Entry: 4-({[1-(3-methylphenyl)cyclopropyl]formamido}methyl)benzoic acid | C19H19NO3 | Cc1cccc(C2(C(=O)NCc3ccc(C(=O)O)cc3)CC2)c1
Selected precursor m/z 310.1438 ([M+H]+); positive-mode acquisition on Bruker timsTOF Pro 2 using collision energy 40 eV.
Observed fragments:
- 77.0392   5% = C6H5+
- 79.0553   2% = C6H7+
- 91.0551   10% = C7H7+
- 105.0705   11% = C8H9+
- 107.0497   80% = C7H7O+
- 115.0548   2% = C9H7+
- 116.0624   5% = C9H8+
- 129.0710   4% = C10H9+
- 131.0859   25% = C10H11+
- 135.0446   100% = C8H7O2+
